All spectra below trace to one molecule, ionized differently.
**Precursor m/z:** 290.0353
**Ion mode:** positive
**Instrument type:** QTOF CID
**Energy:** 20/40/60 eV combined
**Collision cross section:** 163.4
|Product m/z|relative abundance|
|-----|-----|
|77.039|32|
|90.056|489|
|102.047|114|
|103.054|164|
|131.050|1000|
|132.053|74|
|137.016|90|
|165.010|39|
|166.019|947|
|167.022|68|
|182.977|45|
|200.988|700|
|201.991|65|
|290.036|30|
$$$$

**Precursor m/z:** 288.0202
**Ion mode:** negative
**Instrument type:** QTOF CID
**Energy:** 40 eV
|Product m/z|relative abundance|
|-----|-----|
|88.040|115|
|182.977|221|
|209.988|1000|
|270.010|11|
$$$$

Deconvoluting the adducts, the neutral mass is 289.0280 from 290.0353 as [M+H]+, 289.0275 from 288.0202 as [M-H]-.
Question: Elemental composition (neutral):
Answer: C12H13Cl2NO3
Question: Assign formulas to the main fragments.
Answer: from the [M-H]- precursor, 209.988 C10H6Cl2N-; 182.977 C9H5Cl2-; 88.040 C3H6NO2-
Question: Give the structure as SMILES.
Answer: C1(N(C)CC(=O)O)c2cc(Cl)cc(Cl)c2CC1O
